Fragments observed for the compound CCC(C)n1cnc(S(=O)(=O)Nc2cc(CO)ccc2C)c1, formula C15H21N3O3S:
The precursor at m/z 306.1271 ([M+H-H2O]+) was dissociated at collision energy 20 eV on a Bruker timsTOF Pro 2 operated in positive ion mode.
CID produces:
# tall, > 30 %
119.073 [C8H9N+]	242.165	306.128 [C15H20N3O2S+]
# medium, 5–30 %
116.005	159.093	172.067	173.074	186.103	250.065 [C11H12N3O2S+]
# short, ≤ 5 %
134.060 [C8H8NO+]	155.065
